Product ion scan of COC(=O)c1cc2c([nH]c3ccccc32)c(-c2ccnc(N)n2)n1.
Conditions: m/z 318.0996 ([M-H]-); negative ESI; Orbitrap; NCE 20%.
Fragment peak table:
MZ, int [%], annotation
67.0294, 8, 
250.0608, 3, 
291.0873, 5, C16H11N4O2-
318.0982, 100, C17H12N5O2-
